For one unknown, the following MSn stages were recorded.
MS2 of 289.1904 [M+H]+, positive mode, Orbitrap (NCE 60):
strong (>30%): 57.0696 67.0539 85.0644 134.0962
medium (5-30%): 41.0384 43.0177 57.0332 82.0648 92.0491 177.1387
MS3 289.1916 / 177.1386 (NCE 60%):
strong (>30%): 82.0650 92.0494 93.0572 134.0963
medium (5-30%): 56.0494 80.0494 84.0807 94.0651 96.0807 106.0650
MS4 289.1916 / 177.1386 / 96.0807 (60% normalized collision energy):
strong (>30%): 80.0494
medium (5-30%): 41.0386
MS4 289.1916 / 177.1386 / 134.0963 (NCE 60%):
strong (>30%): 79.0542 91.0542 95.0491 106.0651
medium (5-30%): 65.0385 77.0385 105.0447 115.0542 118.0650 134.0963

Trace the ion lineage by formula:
C17H25N2O2+, minus C6H8O2 gives C11H17N2+, minus C5H7N gives C6H10N+
C17H25N2O2+, minus C6H8O2 gives C11H17N2+, minus C2H5N gives C9H12N+
{"formula": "C17H24N2O2", "smiles": "C(c1cccnc1)C1CCN(C(=O)C2CCCCO2)CC1"}
